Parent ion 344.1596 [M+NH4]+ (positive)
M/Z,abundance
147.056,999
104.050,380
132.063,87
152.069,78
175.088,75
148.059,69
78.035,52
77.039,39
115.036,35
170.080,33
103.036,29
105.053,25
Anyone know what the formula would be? C18H18N2O4
Assign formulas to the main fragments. 175.088 C10H11N2O+, 147.056 C8H7N2O+, 104.050 C7H6N+
Please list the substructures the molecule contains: amide; lactam; methoxy; benzene ring
Inferred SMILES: COc1ccccc1CCNC(=O)c1ccc2c(c1)OCC(=O)N2
Which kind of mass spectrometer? Bruker timsTOF Pro 2
Collision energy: 60 eV
Collision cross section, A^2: 180.9
